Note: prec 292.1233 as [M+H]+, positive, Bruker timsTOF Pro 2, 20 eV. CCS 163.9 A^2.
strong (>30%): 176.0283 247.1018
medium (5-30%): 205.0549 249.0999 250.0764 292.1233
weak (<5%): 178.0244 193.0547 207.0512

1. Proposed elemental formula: C13H17N5OS
2. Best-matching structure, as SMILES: CC(C)N(CC(N)=O)Cc1csc(-c2ncccn2)n1
3. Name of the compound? 2-[(propan-2-yl)({[2-(pyrimidin-2-yl)-1,3-thiazol-4-yl]methyl})amino]acetamide
